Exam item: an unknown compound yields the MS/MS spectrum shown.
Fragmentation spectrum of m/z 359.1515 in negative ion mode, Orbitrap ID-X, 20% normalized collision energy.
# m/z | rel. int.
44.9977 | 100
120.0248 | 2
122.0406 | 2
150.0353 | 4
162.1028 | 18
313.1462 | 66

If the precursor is [M+HCOO]-, then M = 359.1515 - 44.9982 = 314.1533 Da.
18 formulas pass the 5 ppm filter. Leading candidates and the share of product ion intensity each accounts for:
C17H27FS2 -1.7 ppm, 89%
C10H27N4O3PS -2.7 ppm, 90%
C17H19FN4O -3.2 ppm, 100%
C11H27ClN4O2S -3.3 ppm, 90%
C17H19FN4O (-3.2 ppm, RDBE 10) gives the best fit to the product ions.
Fragment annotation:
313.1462 C17H18FN4O-, loss of formic acid from the adduct (CH2O2)
162.1028 C9H12N3-, loss of C9H8FNO3
Candidate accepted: O=C(NCc1ccc(F)cc1)N1CCn2nc(C3CC3)cc2C1, C17H19FN4O.
